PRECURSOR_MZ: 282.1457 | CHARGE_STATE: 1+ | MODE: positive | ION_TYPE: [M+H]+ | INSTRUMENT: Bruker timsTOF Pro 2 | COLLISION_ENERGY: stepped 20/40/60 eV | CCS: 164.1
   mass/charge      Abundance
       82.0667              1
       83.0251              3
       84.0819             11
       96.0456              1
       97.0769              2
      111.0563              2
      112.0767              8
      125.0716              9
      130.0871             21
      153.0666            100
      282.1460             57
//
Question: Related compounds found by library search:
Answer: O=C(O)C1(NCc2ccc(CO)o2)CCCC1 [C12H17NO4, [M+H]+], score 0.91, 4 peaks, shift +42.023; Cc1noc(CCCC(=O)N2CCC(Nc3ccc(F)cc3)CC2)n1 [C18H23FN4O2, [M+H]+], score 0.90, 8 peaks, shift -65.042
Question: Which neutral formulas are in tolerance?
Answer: C14H15N7 (-1.7 ppm), C13H19N3O4 (+3.1 ppm), C11H24FN3S2 (-4.1 ppm), C8H17F2N7O2 (-9.8 ppm), C12H22F2NO2P (+10.0 ppm); 18 CHNOPSFCl formulas within 10 ppm
Question: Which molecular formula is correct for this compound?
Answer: C13H19N3O4
Question: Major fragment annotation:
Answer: 153.0666 C7H9N2O2+; 130.0871 C6H12NO2+; 125.0716 C6H9N2O+; 112.0767 C6H10NO+; 84.0819 C5H10N+; 83.0251 C3H3N2O+
Question: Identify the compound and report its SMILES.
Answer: Cc1noc(CCCC(=O)N2CCC(C)(C(=O)O)C2)n1
Question: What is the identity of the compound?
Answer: 3-methyl-1-[4-(3-methyl-1,2,4-oxadiazol-5-yl)butanoyl]pyrrolidine-3-carboxylic acid
